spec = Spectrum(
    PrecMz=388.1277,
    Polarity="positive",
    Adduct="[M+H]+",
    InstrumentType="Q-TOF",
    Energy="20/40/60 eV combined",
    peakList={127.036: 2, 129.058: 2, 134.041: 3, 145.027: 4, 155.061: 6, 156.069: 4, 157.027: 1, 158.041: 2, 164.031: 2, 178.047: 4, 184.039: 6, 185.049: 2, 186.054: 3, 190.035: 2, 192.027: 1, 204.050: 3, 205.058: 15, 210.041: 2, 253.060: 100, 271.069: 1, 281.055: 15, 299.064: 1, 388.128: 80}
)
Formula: C20H16F3N3O2
Groups: amide, benzene ring, trifluoromethyl
Smiles: Cc1cc(=O)c(C(=O)N(C)c2ccccc2)nn1-c1ccccc1C(F)(F)F
